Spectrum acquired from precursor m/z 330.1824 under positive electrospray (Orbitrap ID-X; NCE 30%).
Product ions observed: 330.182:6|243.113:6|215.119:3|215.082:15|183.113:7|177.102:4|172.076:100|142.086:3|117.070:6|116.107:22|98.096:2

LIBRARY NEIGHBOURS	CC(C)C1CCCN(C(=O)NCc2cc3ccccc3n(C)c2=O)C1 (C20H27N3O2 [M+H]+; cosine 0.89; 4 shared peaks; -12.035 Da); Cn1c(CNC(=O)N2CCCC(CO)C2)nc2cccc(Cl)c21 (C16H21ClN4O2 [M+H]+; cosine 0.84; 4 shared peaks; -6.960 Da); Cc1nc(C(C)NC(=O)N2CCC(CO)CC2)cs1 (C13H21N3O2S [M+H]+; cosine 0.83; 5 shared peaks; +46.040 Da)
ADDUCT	[M+H]+
NEUTRAL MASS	329.1739
CANDIDATE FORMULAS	C11H29ClN5O2P (+1.2 ppm), C9H25FN7O3P (+3.3 ppm), C18H23N3O3 (+3.6 ppm), C16H25F2N3S (+4.2 ppm); 18 CHNOPSFCl formulas within 5 ppm
FORMULA	C18H23N3O3
NEUTRAL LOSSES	C4H9NO (morpholine) to 243.113
RDBE	9
SMILES	CC1CN(C(=O)NC(C)c2ncc(-c3ccccc3)o2)CC(C)O1
